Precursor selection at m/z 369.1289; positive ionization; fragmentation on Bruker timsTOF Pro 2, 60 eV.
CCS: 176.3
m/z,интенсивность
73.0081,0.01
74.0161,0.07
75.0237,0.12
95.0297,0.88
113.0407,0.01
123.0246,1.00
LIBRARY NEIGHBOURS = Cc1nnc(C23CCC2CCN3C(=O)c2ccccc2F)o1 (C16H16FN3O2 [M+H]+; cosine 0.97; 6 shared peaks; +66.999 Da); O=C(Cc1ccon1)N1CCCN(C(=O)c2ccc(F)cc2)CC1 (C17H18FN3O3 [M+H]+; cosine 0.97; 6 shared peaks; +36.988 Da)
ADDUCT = [M+H]+
CANDIDATE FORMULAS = C17H21FN2O4S (+2.8 ppm), C14H20ClF3N4O2 (-2.9 ppm), C17H22ClFN4S (-5.8 ppm), C10H22F2N2O10 (-7.1 ppm); 112 CHNOPSFCl formulas within 10 ppm
FORMULA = C17H21FN2O4S
SMILES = O=C(c1ccc(F)cc1)N1CCCN(C(=O)C2CCCS2(=O)=O)CC1
